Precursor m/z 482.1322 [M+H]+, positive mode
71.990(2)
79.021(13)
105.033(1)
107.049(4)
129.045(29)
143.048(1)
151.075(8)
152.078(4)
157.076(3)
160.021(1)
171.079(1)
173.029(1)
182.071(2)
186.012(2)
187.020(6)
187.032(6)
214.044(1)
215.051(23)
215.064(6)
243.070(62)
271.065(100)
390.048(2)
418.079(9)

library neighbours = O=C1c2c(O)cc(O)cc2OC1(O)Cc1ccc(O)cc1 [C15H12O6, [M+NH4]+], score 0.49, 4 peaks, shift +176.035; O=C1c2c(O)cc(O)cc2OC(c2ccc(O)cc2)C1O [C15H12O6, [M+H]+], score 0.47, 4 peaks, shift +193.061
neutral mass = 481.1242
candidate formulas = C15H22ClF6N7S (-0.2 ppm), C23H21ClFN7S (-0.5 ppm), C23H23N5O3S2 (+1.4 ppm), C17H17F2N9O6 (-4.3 ppm); 179 CHNOPSFCl formulas within 5 ppm
formula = C23H23N5O3S2
precursor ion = C23H24N5O3S2+
groups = ester, amide, thioether, benzene ring, indole, thiophene
smiles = O=C(CSc1nnc2c3ccccc3n(CC)c2n1)Nc1sc2c(c1C(=O)OCC)CCC2
instrument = Orbitrap ID-X, MSn scans merged into one pseudo-MS2
collision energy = NCE 20/30/40/60 merged
